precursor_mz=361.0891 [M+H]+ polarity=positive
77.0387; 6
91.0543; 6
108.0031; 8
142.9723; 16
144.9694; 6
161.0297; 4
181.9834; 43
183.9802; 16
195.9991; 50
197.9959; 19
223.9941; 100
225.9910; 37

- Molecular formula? C17H17ClN4OS
- Peak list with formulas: 223.9941 C10H7ClNOS+, 195.9991 C9H7ClNS+, 181.9834 C8H5ClNS+
- Diagnostic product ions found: 77.0387 = phenyl
- Proposed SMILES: C#CCCC1(CCNC(=O)CCc2nc3cc(Cl)ccc3s2)N=N1
- Instrument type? Bruker timsTOF Pro 2
- Which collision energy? 20/40/60 eV combined
- Collision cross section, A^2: 185.1
